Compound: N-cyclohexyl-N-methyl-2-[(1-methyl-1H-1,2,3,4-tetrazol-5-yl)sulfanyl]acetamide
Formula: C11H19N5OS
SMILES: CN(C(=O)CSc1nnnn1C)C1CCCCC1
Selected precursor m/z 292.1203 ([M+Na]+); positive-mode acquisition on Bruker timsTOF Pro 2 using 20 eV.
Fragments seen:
30-100% at m/z 292.121 [C11H19N5NaOS+],134.095 [C7H13NNa+],264.115.
5-30% at m/z 209.083,208.078,176.107,235.091,209.089,176.103,135.085.
0-5% at m/z 130.120,69.070 [C5H9+],211.081,176.111,95.085 [C7H11+],265.112,67.055 [C5H7+].
Collision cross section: 172.6
